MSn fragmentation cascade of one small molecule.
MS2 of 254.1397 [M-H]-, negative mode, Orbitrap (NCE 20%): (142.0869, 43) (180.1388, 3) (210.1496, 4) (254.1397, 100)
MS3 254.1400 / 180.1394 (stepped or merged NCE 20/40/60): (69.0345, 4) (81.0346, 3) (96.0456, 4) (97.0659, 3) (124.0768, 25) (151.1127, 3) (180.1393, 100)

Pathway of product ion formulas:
C13H20NO4-, minus C2H2O3 gives C11H18NO-
Molecular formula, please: C13H21NO4. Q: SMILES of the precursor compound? O=C(O)CC1CCN(C(=O)CC2CCCO2)CC1.
